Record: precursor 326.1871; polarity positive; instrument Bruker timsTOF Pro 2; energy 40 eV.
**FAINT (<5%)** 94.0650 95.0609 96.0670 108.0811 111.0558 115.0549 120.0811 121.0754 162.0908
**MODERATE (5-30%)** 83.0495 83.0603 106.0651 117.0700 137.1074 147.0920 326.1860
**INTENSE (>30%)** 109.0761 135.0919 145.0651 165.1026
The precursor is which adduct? [M+H]+. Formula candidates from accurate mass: C19H23N3O2 (+2.4 ppm), C18H28ClNO2 (-3.2 ppm), C14H21F2N7 (-8.7 ppm), C16H24F5N (-9.4 ppm); 28 CHNOPSFCl formulas within 10 ppm. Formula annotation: C19H23N3O2. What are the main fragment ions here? 165.1026 C9H13N2O+; 147.0920 C9H11N2+; 145.0651 C10H9O+; 137.1074 C8H13N2+; 135.0919 C8H11N2+; 109.0761 C6H9N2+; 106.0651 C7H8N+; 83.0603 C4H7N2+. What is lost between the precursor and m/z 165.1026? C10H11NO. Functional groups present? amide; benzene ring; imidazole. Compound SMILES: Cn1cncc1C1CC(NC(=O)c2ccc3c(c2)CCC3)CCO1.
